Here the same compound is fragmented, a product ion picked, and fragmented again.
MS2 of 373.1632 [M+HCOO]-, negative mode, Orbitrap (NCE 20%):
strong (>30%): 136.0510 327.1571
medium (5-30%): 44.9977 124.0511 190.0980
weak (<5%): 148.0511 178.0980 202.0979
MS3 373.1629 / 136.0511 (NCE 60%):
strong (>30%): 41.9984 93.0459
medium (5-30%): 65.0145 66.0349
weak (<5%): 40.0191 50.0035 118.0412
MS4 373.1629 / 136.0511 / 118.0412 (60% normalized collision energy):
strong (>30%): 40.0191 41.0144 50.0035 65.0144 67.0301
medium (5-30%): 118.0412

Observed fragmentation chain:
C17H21N6O4-, minus C11H15N3O3 gives C6H6N3O-, minus H2O gives C6H4N3-
1. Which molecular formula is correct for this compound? C16H20N6O2
2. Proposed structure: CNC(=O)c1ccn(C2CCCN(c3ccncc3C(N)=O)C2)n1
